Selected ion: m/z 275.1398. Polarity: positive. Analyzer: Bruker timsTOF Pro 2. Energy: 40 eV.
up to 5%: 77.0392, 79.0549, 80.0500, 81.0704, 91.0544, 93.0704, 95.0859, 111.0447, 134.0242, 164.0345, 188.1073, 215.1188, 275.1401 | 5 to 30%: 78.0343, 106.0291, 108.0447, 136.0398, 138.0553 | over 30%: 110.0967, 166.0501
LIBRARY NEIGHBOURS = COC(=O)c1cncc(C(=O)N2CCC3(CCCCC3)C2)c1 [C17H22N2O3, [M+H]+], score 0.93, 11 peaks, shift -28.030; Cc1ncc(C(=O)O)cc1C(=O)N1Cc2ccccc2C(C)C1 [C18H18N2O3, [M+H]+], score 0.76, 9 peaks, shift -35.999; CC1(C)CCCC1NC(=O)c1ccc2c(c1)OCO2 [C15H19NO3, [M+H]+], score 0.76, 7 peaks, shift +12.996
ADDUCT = [M+H]+
FORMULA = C15H18N2O3
SMILES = COC(=O)c1cncc(C(=O)N2CC3CCCC3C2)c1
